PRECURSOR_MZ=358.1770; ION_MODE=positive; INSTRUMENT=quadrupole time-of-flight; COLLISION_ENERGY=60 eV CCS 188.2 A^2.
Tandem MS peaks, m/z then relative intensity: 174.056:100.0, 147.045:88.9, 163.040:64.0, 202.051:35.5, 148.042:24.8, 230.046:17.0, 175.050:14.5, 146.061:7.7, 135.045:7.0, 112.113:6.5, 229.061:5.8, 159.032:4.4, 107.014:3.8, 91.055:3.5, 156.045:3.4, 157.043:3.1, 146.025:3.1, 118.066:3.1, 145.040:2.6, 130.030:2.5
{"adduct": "[M+H]+", "neutral_mass": "357.1689", "precursor_ion": "C19H24N3O4+", "fragments": "230.046 C12H8NO4+; 202.051 C11H8NO3+; 175.050 C9H7N2O2+; 174.056 C10H8NO2+; 148.042 C8H6NO2+; 146.061 C9H8NO+; 135.045 C8H7O2+; 112.113 C7H14N+", "formula": "C19H23N3O4", "rdbe": "10", "groups": "amide; tertiary amine; benzene ring", "smiles": "CN(C)C1CCCC1NC(=O)c1ncoc1-c1ccc2c(c1)OCCO2"}
